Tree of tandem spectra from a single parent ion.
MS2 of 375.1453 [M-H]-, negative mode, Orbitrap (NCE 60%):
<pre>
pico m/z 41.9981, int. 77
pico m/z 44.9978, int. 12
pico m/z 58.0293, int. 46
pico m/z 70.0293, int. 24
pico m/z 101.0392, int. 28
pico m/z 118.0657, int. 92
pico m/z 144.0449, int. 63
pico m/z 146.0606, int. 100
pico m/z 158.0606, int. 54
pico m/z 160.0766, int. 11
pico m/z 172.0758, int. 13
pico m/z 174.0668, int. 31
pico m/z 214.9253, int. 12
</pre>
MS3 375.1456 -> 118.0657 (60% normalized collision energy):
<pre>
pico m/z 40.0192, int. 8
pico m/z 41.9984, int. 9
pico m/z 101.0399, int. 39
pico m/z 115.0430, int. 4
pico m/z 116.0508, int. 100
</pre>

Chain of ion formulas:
C21H19N4O3- -(C13H11N3O3)-> C8H8N-
Q: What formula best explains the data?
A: C21H20N4O3
Q: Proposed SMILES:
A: c1ccccc1-c1[nH][nH]c(=O)c1NC(=O)CCC1Cc2ccccc2NC1=O
